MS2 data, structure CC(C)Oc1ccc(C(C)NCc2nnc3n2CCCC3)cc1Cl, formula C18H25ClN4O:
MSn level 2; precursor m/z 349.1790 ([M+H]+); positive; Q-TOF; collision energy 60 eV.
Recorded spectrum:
82.041   16
82.066   2
83.048   10
91.055   31
96.057   9
102.047   4
109.064   3
119.049   9
120.058   18
124.088   100
127.032   6
136.087   17
137.015   3
153.114   3
155.027   34
